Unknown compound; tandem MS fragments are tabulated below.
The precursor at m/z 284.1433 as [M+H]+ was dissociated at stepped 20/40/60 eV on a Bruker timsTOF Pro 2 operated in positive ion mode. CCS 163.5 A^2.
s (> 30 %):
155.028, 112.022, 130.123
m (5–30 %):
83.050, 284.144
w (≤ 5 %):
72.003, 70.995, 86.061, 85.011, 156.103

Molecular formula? C13H21N3O2S
Which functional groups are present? urea; thiazole
Which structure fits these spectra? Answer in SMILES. CCN(CC1CCOC1)C(=O)NCc1nc(C)cs1
Library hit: 3-ethyl-1-[(4-methyl-1,3-thiazol-2-yl)methyl]-3-[(oxolan-3-yl)methyl]urea
